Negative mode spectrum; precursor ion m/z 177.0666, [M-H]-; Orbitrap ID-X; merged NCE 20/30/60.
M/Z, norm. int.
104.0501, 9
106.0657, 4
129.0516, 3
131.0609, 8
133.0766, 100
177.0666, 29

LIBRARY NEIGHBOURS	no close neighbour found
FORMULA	C9H10N2O2
SMILES	Nc1ncc2c(c1C(=O)O)CCC2
